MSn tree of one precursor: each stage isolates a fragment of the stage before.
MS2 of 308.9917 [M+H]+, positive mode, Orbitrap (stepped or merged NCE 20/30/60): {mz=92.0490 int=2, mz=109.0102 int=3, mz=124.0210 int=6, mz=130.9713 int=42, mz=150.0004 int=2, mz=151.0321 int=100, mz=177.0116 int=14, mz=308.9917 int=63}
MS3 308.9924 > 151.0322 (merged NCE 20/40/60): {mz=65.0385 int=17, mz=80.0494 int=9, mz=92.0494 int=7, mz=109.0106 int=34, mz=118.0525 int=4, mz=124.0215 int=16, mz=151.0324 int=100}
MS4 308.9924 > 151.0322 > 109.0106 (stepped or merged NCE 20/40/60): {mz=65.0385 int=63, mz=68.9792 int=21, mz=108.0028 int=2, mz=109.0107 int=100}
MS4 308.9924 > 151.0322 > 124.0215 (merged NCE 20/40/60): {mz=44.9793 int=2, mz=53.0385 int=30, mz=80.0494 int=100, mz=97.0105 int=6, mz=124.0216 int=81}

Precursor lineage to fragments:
C13H10ClN2OS2+ -(C6H3ClOS)-> C7H7N2S+ -(CH2N2)-> C6H5S+
C13H10ClN2OS2+ -(C6H3ClOS)-> C7H7N2S+ -(CHN)-> C6H6NS+
From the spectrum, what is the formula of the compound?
C13H9ClN2OS2
Any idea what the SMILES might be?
O=C(Cc1ccc(Cl)s1)Nc1nc2ccccc2s1
